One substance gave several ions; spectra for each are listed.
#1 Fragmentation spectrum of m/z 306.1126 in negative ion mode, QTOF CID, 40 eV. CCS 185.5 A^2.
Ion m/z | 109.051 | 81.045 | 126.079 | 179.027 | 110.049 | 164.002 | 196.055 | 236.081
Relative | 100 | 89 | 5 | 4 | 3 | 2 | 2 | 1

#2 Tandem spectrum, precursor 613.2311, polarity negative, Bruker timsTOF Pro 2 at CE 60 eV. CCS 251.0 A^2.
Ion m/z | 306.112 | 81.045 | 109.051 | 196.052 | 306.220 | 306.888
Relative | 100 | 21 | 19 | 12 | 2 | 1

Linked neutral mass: 307.1199 from 306.1126 as [M-H]-; 307.1192 from 613.2311 as [2M-H]-
Q: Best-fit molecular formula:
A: C14H18ClN5O
Q: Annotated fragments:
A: from the [2M-H]- precursor, 306.112 C14H17ClN5O-, 109.051 C4H5N4-
Q: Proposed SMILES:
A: CC(Cc1ccccc1Cl)C(=O)NC(C)(C)c1nn[nH]n1
